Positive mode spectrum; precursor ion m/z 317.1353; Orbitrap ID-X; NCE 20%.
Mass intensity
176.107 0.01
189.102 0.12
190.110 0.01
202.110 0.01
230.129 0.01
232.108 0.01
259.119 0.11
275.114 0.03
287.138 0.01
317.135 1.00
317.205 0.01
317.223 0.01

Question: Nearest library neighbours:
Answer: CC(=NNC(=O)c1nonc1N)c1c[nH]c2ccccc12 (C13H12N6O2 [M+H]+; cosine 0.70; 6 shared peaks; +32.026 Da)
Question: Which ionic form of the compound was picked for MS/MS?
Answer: [M+H]+
Question: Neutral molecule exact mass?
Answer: 316.1284
Question: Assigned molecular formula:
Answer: C14H16N6O3
Question: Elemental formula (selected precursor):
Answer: C14H17N6O3+
Question: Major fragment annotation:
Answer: 189.102 C11H13N2O+
Question: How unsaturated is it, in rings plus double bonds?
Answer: 10
Question: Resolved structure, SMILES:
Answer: Nc1nonc1C(=O)NN=Cc1ccc(N2CCOCC2)cc1
Question: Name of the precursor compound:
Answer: 4-amino-N'-[4-(4-morpholinyl)benzylidene]-1,2,5-oxadiazole-3-carbohydrazide
